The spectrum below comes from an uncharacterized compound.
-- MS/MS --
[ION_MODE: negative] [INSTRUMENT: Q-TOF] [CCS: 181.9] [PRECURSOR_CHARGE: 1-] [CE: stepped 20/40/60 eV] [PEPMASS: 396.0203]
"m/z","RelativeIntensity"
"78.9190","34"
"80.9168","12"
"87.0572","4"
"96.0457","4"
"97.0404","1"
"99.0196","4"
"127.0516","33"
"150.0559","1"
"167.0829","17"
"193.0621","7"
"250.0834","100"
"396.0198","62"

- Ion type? [M-H]-
- Which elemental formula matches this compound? C15H16BrN3O5
- Groups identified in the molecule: amide, furan, aryl bromide
- Structure, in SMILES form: CC(NC(=O)CNC(=O)c1ccc(Br)o1)C(=O)NCc1ccco1
- State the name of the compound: 2-{2-[(5-bromofuran-2-yl)formamido]acetamido}-N-[(furan-2-yl)methyl]propanamide
